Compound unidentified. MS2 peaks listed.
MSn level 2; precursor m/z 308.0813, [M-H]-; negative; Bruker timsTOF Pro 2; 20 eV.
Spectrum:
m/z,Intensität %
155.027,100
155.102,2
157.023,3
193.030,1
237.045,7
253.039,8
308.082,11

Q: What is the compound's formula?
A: C14H16ClN3O3
Q: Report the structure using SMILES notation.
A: CCc1nonc1NC(=O)COc1cc(C)c(Cl)c(C)c1
